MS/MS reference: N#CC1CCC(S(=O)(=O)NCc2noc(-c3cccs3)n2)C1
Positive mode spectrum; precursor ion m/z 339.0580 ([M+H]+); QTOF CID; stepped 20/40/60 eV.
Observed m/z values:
Product m/z	339.059	110.991	182.038	227.990	94.066	123.093	211.016	187.055
Intensity	100	80	31	14	13	12	11	8
assignment	C13H15N4O3S2+	C5H3OS+	C7H8N3OS+	C7H6N3O2S2+	C6H8N+	-	C8H7N2O3S+	C7H11N2O2S+
CCS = 179.0
